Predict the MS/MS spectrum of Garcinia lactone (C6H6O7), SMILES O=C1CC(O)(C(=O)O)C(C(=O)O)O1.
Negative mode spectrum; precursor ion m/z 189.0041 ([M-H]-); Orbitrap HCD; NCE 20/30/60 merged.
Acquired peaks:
189.0031 60 C6H5O7-
145.0133 3 C5H5O5-
142.9978 5 C5H3O5-
127.0029 100 C5H3O4-
99.0081 32 C4H3O3-
83.0132 58 C4H3O2-
75.0081 3 C2H3O3-
73.0288 42 C3H5O2-
71.0132 3 C3H3O2-
57.0340 8 C3H5O-
55.0183 11 C3H3O-
43.0184 3 C2H3O-
41.0027 5 C2HO-
